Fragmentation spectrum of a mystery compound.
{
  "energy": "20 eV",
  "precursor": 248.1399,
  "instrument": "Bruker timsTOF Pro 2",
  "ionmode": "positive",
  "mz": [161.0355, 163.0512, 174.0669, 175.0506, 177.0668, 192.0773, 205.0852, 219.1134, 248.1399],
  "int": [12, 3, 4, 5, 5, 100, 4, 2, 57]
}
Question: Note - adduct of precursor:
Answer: [M+H]+
Question: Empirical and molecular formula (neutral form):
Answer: C13H17N3O2
Question: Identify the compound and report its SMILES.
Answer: Cc1cc(C(=O)NCC(C)C)c2c(C)noc2n1
